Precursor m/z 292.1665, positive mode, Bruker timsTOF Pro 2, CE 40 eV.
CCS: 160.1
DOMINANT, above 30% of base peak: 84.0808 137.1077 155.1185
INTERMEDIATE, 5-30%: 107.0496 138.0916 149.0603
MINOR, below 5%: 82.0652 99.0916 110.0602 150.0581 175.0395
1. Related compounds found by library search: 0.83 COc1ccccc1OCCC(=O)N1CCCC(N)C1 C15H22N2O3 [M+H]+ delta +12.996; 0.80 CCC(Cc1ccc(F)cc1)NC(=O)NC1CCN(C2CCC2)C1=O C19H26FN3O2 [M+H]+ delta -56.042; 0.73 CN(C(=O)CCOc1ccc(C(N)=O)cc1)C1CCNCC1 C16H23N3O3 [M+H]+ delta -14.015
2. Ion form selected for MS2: [M+H]+
3. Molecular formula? C15H21N3O3
4. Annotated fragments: 155.1185 C8H15N2O+; 149.0603 C9H9O2+; 138.0916 C8H12NO+; 137.1077 C8H13N2+; 84.0808 C5H10N+
5. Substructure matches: amide; primary amine; benzene ring; piperidine
6. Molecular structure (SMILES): NC(=O)c1ccc(OCCC(=O)N2CCCC(N)C2)cc1
7. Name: 4-[3-(3-aminopiperidin-1-yl)-3-oxopropoxy]benzamide
